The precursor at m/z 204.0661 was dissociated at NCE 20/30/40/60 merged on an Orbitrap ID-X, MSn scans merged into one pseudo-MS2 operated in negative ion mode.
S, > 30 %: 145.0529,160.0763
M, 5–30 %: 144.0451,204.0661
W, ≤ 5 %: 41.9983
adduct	[M-H]-
formula	C11H11NO3
precursor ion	C11H10NO3-
neutral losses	CO2 (carbon dioxide) to 160.0763
diagnostic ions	41.9983 = cyanate
smiles	CC1(C)C(=O)Nc2cc(C(=O)O)ccc21
